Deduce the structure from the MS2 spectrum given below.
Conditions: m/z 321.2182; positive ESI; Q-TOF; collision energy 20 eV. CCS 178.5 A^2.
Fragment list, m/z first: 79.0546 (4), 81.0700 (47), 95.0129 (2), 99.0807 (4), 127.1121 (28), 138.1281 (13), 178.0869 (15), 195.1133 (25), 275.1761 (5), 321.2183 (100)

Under [M+H]+, neutral M equals 321.2182 - 1.0073 = 320.2109 Da.
At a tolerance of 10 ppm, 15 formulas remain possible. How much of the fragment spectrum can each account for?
C11H28N8OS +0.8 ppm, 67%
C18H28N2O3 +2.9 ppm, 100%
C13H29ClN6O +5.6 ppm, 79%
C12H29N6O2P +6.1 ppm, 71%
C11H25FN8O2 +7.7 ppm, 71%
Selected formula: C18H28N2O3 (error +2.9 ppm, RDBE 6).
Taking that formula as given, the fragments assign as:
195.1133 C10H15N2O2+, loss of C8H14O
178.0869 C10H12NO2+, loss of C8H17NO
138.1281 C9H16N+, loss of C9H13NO3
127.1121 C8H15O+, loss of C10H14N2O2
81.0700 C6H9+, loss of C12H20N2O3
This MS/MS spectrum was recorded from CCOC1CC(NC2CCN(C(=O)c3ccoc3)CC2)C1(C)C, which has the formula C18H28N2O3.
